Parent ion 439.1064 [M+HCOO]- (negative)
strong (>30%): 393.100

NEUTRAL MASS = 394.1075
CANDIDATE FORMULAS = C21H19N2O4P (-0.1 ppm), C19H22O7S (-1.1 ppm), C18H17F3N4OS (+1.7 ppm), C12H22N6O5S2 (-2.8 ppm), C20H18N4O3S (-4.5 ppm); 91 CHNOPSFCl formulas within 5 ppm
FORMULA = C18H17F3N4OS
FRAGMENTS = 393.100 C18H16F3N4OS-
RDBE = 11
SMILES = Cc1cc(C)n(C(CNC(=O)c2ccc(C(F)(F)F)nc2)c2ccsc2)n1
INSTRUMENT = Orbitrap ID-X
COLLISION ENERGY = NCE 15
